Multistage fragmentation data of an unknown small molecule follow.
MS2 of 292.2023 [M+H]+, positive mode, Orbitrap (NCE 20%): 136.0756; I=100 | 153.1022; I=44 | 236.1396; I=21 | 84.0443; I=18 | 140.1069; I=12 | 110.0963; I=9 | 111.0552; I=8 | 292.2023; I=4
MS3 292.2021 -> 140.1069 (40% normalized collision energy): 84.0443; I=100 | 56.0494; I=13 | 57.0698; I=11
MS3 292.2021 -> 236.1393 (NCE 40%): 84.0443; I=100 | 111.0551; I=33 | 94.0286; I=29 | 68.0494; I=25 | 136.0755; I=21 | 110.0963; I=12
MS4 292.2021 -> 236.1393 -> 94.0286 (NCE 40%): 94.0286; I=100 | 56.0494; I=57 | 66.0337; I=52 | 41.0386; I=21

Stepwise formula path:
C16H26N3O2+ -(C8H12N2O)-> C8H14NO+
C16H26N3O2+ -(C4H8)-> C12H18N3O2+ -(C7H14N2O)-> C5H4NO+
{"formula": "C16H25N3O2", "smiles": "CC(C)n1cccc1C(=O)NC1CC(=O)N(C(C)(C)C)C1"}
